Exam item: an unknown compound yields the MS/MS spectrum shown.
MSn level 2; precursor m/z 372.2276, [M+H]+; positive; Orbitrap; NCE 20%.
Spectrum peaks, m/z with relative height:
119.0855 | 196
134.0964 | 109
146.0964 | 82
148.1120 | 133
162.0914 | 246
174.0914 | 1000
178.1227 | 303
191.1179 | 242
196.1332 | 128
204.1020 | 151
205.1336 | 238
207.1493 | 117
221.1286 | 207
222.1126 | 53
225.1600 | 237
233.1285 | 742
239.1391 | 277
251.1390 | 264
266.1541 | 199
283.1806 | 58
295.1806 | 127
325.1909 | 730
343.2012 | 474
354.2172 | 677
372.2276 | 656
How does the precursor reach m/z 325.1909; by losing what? CH5NO. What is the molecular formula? C21H29N3O3. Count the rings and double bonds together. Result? 9. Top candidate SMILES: CC(=O)NCC12CC(C(=O)NCCc3ccccc3)(C1)C1(CCNCC1)O2.
